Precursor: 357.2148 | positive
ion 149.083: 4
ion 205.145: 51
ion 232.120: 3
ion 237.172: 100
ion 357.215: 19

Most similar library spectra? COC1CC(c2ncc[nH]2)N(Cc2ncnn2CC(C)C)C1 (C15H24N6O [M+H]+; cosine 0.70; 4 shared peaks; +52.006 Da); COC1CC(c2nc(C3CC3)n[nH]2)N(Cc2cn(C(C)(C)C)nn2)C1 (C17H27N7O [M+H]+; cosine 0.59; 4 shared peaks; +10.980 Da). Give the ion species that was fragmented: [M+H]+. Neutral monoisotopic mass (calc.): 356.2073. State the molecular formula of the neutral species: C17H24N8O. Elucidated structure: COC1CC(c2nnc3cnccn23)N(Cc2ncnn2CC(C)C)C1. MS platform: Bruker timsTOF Pro 2. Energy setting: 20 eV. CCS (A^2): 187.9.
